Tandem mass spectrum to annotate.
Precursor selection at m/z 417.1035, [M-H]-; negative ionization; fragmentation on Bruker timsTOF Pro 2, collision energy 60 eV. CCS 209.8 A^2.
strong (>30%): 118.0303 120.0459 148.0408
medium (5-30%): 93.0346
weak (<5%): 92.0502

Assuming [M-H]-, what neutral mass results? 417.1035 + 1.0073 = 418.1108 Da.
My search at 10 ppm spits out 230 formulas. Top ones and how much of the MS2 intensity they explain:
C14H17ClF6N6 +0.1 ppm, 100%
C22H16ClFN6 -0.3 ppm, 100%
C22H18N4O3S +1.9 ppm, 100%
Fragment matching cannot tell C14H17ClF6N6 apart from C22H18N4O3S; the correct formula is C22H18N4O3S (+1.9 ppm, RDBE 16).
My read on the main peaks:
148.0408 C8H6NO2-, loss of C14H11N3OS
120.0459 C7H6NO-, loss of C15H11N3O2S
118.0303 C7H4NO-, loss of C15H13N3O2S
93.0346 C6H5O-, loss of C16H12N4O2S
92.0502 C6H6N-, loss of C16H11N3O3S
Annotation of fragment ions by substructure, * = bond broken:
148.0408 *N1C(=O)COc2ccccc21
120.0459 *C(=O)Nc1ccc(*)cc1
118.0303 *C(=O)Nc1ccc(*)cc1
93.0346 *Oc1ccccc1*
The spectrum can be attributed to N-(4-{imidazo[2,1-b][1,3]thiazol-6-yl}phenyl)-3-(3-oxo-3,4-dihydro-2H-1,4-benzoxazin-4-yl)propanamide, C22H18N4O3S, O=C(CCN1C(=O)COc2ccccc21)Nc1ccc(-c2cn3ccsc3n2)cc1.
